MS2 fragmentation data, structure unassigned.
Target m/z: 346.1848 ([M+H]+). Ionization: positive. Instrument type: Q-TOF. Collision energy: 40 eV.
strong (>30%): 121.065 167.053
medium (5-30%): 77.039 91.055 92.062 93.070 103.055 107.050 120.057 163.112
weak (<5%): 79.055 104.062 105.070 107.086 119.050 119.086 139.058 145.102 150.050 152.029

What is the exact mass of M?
345.1763
Precursor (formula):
C20H28NO2S+
Base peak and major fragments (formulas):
167.053 C9H11OS+; 163.112 C11H15O+; 121.065 C8H9O+; 120.057 C8H8O+; 107.050 C7H7O+; 93.070 C7H9+; 91.055 C7H7+; 77.039 C6H5+
Can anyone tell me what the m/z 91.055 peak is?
C7H7+
Fragment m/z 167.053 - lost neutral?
C11H17NO
Peaks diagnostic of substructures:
91.055 = benzyl/tropylium; 77.039 = phenyl
Elemental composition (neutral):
C20H27NO2S
What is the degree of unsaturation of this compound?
8
Which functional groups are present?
secondary amine; benzene ring
Top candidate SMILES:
CC(C)COc1cccc(CNC(C)c2ccc(S(C)=O)cc2)c1
